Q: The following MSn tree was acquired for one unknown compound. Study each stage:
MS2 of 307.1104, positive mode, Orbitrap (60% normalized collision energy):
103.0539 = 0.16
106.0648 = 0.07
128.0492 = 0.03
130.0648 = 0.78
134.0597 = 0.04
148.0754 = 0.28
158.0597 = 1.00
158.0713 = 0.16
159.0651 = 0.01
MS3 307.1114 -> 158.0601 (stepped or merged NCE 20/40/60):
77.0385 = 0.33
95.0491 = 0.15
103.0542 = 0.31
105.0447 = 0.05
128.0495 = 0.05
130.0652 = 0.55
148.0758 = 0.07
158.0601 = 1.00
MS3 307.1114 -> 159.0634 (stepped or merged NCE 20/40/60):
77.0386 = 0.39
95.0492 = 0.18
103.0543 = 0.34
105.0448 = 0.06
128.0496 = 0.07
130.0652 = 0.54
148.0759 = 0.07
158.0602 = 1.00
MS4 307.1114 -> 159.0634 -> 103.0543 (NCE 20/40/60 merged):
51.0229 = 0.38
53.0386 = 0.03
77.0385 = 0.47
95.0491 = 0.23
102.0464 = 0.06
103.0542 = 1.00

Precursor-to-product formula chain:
C15H19N2O3S+ -(C5H11NO2S)-> C10H8NO+
Which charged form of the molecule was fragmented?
[M+H]+
What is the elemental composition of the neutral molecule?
C15H18N2O3S
Annotated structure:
CSCCC(NC(=O)c1ccc2ccn(C)c2c1)C(=O)O
What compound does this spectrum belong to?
EiM08-36790
